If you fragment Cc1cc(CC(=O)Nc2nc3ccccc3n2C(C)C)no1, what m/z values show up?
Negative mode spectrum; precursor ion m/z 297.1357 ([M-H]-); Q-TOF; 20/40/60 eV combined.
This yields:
strong (>30%): 132.0570 174.1035 297.1354
medium (5-30%): 82.0299 96.0456 122.0248 255.1250
weak (<5%): 94.0294 131.0490 213.0783 255.0885
CCS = 175.8
